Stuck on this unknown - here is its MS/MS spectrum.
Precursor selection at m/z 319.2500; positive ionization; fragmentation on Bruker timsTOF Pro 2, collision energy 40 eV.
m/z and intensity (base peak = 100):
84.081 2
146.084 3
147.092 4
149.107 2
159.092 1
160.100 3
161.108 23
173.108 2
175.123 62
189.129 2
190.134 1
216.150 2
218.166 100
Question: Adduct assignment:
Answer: [M+H]+
Question: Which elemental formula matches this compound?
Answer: C18H30N4O
Question: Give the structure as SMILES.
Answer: Cc1cc(C)nc(C2CCN(C(C)C(=O)NCC(C)C)CC2)n1
